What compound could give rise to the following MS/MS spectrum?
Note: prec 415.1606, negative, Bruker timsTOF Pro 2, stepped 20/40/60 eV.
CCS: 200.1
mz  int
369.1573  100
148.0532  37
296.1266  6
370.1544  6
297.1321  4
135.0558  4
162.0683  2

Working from [M+HCOO]-: M = 415.1606 - 44.9982 = 370.1624 Da.
formula_candidates=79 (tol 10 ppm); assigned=C19H22N4O4; error=-4.6 ppm; rdbe=11
Can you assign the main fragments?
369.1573 C19H21N4O4-, loss of formic acid from the adduct (CH2O2)
148.0532 C7H6N3O-, loss of C13H17NO5
135.0558 C7H7N2O-, loss of C13H16N2O5
Portions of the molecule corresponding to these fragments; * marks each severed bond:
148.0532 *N1CCc2nn(*)c(=O)cc2C1
Answer: C19H22N4O4, CCOC(=O)N1CCc2nn(CC(=O)NCc3ccccc3)c(=O)cc2C1
Isomers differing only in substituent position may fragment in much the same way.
